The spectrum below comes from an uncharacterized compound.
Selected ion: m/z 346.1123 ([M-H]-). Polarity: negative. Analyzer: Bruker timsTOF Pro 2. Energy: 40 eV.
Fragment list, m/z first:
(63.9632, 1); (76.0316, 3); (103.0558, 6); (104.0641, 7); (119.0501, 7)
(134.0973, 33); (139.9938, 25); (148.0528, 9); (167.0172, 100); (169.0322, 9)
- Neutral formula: C18H21NO4S
- Proper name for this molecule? 3-{4-[(2,5-dimethylphenyl)(methyl)sulfamoyl]phenyl}propanoic acid
- Structure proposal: Cc1ccc(C)c(N(C)S(=O)(=O)c2ccc(CCC(=O)O)cc2)c1
